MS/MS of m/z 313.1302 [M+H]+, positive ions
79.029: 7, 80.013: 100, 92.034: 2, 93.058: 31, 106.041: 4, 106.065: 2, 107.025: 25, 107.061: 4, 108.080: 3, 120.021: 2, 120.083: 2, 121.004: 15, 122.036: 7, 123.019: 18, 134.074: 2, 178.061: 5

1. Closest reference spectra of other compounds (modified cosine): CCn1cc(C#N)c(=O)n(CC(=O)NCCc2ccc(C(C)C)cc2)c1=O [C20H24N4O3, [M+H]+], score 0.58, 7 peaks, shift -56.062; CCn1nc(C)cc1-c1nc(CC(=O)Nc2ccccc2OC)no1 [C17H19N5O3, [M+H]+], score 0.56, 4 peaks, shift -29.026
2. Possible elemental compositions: C16H16N4O3 (+2.2 ppm), C11H25ClN4S2 (+6.4 ppm), C13H20N4O3S (-8.6 ppm), C9H21N4O6P (+9.8 ppm); 41 CHNOPSFCl formulas within 10 ppm
3. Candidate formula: C16H16N4O3
4. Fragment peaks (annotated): 121.004 C5HN2O2+; 107.025 C5H3N2O+; 93.058 C6H7N+
5. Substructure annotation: amide, nitrile, benzene ring, pyrimidine
6. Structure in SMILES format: CCn1cc(C#N)c(=O)n(CC(=O)N(C)c2ccccc2)c1=O
7. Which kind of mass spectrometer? Bruker timsTOF Pro 2
8. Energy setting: 60 eV
9. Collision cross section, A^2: 172.3
